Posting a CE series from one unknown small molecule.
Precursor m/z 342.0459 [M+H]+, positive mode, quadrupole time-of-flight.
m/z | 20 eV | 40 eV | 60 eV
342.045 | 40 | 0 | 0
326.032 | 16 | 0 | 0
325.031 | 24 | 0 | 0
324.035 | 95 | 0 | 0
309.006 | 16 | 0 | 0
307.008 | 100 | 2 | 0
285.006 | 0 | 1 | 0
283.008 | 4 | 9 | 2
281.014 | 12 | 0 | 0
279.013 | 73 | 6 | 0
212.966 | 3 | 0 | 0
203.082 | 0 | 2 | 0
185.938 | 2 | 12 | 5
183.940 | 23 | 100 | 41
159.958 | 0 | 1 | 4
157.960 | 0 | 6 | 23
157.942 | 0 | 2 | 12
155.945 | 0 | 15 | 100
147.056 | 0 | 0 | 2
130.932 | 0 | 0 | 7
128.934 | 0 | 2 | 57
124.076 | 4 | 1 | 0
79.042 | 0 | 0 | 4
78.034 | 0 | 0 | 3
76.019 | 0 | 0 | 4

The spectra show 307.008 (C13H12BrN2O2+) as the strongest signal at low energy, with 155.945 (C5H3BrN+) taking its place at high energy.
- For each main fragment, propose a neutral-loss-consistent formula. 324.035 C13H15BrN3O2+, 307.008 C13H12BrN2O2+, 279.013 C12H12BrN2O+, 183.940 C6H3BrNO+, 157.960 C5H5BrN+, 155.945 C5H3BrN+
- State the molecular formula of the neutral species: C13H16BrN3O3
- Structure, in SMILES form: NC(=O)CC1(O)CCCN(C(=O)c2ccncc2Br)C1
